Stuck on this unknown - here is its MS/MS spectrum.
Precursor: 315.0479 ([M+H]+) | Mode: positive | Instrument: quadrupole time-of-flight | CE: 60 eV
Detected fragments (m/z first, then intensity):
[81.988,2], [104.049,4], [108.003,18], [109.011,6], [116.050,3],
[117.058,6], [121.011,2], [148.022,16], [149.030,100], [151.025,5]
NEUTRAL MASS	314.0395
FORMULA	C12H14N2O4S2
GROUPS	carboxylic acid, sulfonamide, benzene ring, thiazole
NAME	2-(N-methyl-2-methyl-1,3-benzothiazole-6-sulfonamido)propanoic acid
SMILES	Cc1nc2ccc(S(=O)(=O)N(C)C(C)C(=O)O)cc2s1
